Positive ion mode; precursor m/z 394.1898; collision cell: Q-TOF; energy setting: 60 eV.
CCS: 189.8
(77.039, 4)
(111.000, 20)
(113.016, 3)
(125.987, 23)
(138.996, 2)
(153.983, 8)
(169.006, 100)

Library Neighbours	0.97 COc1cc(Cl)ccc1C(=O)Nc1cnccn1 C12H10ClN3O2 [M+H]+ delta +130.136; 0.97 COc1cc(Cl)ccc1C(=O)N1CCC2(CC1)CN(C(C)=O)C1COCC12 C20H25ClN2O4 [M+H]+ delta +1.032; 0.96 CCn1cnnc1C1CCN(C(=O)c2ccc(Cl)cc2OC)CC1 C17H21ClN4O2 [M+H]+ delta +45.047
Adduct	[M+H]+
Candidate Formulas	C20H28ClN3O3 (+1.5 ppm), C14H30ClF2N3O5 (-4.3 ppm), C17H32ClN3O3S (-7.0 ppm); 82 CHNOPSFCl formulas within 10 ppm
Formula	C20H28ClN3O3
Fragments	169.006 C8H6ClO2+; 113.016 C6H6Cl+; 111.000 C6H4Cl+; 77.039 C6H5+
Groups	amide; methoxy; tertiary amine; benzene ring; piperidine; piperazine; aryl chloride
Smiles	COc1cc(Cl)ccc1C(=O)N1CCC(CC(=O)N2CCN(C)CC2)CC1
